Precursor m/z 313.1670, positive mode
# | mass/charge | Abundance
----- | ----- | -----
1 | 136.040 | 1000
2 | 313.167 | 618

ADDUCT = [M+H]+
CANDIDATE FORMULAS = C11H26Cl2N6 (+0.4 ppm), C17H20N4O2 (+3.5 ppm), C11H22F2N4O4 (-3.8 ppm), C14H30ClO3P (-7.6 ppm); 31 CHNOPSFCl formulas within 10 ppm
FORMULA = C17H20N4O2
SMILES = Cc1ccncc1N1CCN(C(=O)c2ccc(=O)n(C)c2)CC1
INSTRUMENT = Bruker timsTOF Pro 2
COLLISION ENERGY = 20 eV
CCS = 184.2
